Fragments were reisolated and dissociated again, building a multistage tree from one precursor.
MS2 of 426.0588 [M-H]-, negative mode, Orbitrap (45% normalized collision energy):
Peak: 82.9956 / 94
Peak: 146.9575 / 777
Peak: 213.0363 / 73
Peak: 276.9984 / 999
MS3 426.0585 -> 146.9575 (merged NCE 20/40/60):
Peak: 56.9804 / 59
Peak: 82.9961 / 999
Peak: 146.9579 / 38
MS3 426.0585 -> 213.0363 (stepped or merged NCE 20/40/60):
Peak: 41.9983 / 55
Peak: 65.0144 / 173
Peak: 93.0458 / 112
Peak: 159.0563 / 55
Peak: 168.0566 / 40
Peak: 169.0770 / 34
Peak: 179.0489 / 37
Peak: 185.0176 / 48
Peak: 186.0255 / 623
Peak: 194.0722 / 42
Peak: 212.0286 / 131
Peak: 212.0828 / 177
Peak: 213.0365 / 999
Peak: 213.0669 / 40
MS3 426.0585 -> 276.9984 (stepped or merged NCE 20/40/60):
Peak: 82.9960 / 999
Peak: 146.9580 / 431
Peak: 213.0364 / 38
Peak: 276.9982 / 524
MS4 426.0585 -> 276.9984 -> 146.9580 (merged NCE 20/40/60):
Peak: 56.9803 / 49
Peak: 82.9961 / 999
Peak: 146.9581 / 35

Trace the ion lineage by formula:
C20H16N3O4S2- -(C16H13N3O2)-> C4H3O2S2-
C20H16N3O4S2- -(C9H9O2)-> C11H7N3O2S2- -(C7H4N3)-> C4H3O2S2-
Formula	C20H17N3O4S2
Smiles	CCOc1ccc(-c2nc(-c3ccc(NS(=O)(=O)c4cccs4)cc3)no2)cc1
